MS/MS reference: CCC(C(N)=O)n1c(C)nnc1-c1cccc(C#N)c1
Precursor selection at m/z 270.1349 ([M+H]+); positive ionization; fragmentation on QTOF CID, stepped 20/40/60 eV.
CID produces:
MZ: [270.135, 185.083, 144.056, 129.046, 117.046, 102.035, 86.060]
intensity: [30, 100, 7, 6, 4, 8, 2]
ion: ["C14H16N5O+", "C10H9N4+", null, null, null, "C7H4N+", "C4H8NO+"]
CCS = 169.6
